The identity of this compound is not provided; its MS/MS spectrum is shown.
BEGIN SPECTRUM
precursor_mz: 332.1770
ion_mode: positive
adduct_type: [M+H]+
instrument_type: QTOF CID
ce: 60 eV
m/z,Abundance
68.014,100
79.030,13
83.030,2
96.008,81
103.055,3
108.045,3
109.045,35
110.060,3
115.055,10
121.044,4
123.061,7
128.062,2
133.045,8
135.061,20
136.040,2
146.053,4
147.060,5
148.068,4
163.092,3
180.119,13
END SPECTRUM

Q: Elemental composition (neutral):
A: C18H22FN3O2
Q: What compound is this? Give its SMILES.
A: CC(C)(N)c1nocc1C(=O)N1CCC(c2ccccc2F)CC1
